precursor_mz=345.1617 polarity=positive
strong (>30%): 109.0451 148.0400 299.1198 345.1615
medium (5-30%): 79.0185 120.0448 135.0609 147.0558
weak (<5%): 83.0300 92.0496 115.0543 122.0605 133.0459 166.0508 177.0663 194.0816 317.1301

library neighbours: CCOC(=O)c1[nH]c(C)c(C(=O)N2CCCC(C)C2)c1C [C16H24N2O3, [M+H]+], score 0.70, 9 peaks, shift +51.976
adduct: [M+H]+
formula: C19H21FN2O3
precursor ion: C19H22FN2O3+
fragments: 299.1198 C17H16FN2O2+, 135.0609 C9H8F+, 109.0451 C7H6F+
diagnostic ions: 109.0451 = fluorobenzyl
rdbe: 10
smiles: CCOC(=O)c1[nH]c(C)c(C(=O)N2CC(c3cccc(F)c3)C2)c1C
instrument: Bruker timsTOF Pro 2
collision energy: 20/40/60 eV combined
ccs: 188.0
